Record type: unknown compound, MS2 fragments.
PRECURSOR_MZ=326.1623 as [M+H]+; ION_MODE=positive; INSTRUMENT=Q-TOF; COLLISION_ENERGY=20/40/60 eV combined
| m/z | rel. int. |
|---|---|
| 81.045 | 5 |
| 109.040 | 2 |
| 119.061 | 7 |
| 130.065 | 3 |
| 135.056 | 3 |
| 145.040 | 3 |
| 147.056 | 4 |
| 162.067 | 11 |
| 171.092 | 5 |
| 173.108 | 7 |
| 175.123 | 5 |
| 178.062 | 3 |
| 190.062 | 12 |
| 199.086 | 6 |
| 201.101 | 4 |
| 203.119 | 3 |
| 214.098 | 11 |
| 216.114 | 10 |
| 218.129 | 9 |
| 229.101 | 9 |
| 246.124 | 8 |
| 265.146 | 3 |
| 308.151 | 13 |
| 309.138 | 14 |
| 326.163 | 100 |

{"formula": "C17H19N5O2", "name": "N-[5-carbamoyl-2-(piperidin-1-yl)phenyl]pyrimidine-4-carboxamide", "smiles": "NC(=O)c1ccc(N2CCCCC2)c(NC(=O)c2ccncn2)c1"}
